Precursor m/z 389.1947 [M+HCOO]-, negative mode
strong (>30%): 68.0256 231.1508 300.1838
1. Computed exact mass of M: 344.1961
2. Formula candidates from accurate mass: C17H24N6O2 (+1.2 ppm), C22H26F2O (+3.9 ppm), C12H24F4N6O (+5.0 ppm), C19H33ClOS (+7.1 ppm), C17H26F6 (+7.6 ppm); 38 CHNOPSFCl formulas within 10 ppm
3. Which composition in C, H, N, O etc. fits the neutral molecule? C17H24N6O2
4. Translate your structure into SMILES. CC(C)CC(NC(N)=O)C(=O)NCc1ccc(Cn2cncn2)cc1
5. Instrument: Bruker timsTOF Pro 2
6. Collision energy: 40 eV
7. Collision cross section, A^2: 199.8
